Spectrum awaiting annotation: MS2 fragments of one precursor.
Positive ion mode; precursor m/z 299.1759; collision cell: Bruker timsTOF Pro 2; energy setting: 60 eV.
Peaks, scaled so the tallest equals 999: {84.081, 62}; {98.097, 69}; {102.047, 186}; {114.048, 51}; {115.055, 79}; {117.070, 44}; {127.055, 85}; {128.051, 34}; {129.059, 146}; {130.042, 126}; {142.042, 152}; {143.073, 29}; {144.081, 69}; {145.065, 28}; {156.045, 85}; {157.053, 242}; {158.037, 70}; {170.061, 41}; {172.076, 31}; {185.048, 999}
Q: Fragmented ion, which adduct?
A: [M+H]+
Q: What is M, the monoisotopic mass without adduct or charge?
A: 298.1681
Q: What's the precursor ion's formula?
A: C18H23N2O2+
Q: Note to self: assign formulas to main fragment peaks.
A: 185.048 C11H7NO2+; 157.053 C10H7NO+; 156.045 C10H6NO+; 142.042 C10H6O+; 129.059 C9H7N+
Q: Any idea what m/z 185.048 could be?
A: C11H7NO2+
Q: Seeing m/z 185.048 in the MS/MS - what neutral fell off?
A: C7H16N
Q: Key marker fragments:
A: 84.081 = tetrahydropyridinium (piperidine type)
Q: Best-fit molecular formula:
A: C18H22N2O2
Q: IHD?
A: 9
Q: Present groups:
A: amide; methoxy; benzene ring; piperidine
Q: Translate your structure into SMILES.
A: COc1ccccc1-c1c[nH]cc1C(=O)N1CCCC(C)C1
